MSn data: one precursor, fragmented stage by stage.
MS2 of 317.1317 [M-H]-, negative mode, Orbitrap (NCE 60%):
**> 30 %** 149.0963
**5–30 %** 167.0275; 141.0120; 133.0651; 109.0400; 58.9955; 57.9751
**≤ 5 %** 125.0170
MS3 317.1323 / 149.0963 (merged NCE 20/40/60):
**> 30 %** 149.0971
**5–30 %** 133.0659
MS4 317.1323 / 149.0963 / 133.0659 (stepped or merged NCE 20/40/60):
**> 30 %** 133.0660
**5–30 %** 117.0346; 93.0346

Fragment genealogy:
C17H21N2O2S-, minus C7H8N2OS gives C10H13O-, minus CH4 gives C9H9O-
formula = C17H22N2O2S
smiles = Cc1cc(=O)nc(SCCOc2ccc(C(C)(C)C)cc2)[nH]1
